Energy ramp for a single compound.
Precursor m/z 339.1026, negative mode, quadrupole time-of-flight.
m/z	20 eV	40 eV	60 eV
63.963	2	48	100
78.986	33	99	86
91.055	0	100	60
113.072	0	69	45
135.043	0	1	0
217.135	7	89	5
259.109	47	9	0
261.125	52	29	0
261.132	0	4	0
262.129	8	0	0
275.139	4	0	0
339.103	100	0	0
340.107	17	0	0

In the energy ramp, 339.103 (C15H19N2O5S-) starts as the base peak and 63.963 (O2S-) ends as it.
Question: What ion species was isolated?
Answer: [M-H]-
Question: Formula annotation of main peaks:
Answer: 261.125 C14H17N2O3-; 259.109 C14H15N2O3-; 217.135 C13H17N2O-; 113.072 C5H9N2O-; 91.055 C7H7-; 78.986 CH3O2S-; 63.963 O2S-
Question: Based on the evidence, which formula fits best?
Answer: C15H20N2O5S
Question: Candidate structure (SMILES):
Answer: O=S(C)(=O)N1CCCC1C(=O)NCCc1cccc(C(=O)O)c1
Question: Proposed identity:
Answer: 3-{2-[(1-methanesulfonylpyrrolidin-2-yl)formamido]ethyl}benzoic acid
